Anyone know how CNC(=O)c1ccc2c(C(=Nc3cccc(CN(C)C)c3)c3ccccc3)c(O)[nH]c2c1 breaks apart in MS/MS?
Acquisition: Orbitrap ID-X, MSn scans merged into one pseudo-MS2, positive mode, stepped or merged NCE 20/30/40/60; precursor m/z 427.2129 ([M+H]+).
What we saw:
mz,intensity
58.029,13
194.096,15
204.081,10
219.092,16
222.091,8
279.113,12
280.112,14
295.123,12
297.139,34
307.123,11
310.110,18
323.118,8
325.134,87
351.113,10
382.155,100
427.213,46
